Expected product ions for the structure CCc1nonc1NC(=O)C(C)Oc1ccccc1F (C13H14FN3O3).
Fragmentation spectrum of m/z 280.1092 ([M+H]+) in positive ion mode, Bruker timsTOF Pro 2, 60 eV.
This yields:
# weak (below 5%)
73.008, 94.065, 95.060, 123.035
# medium (5-30%)
65.039 [C5H5+], 69.008 [C2HN2O+], 69.045 [C3H5N2+], 74.015, 83.029 [C5H4F+], 101.039 [C8H5+], 111.061 [C7H8F+], 139.056 [C8H8FO+]
# strong (above 30% of base peak)
75.023 [C6H3+], 91.054 [C7H7+], 95.029 [C6H4F+], 109.045 [C7H6F+]
CCS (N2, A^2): 158.0
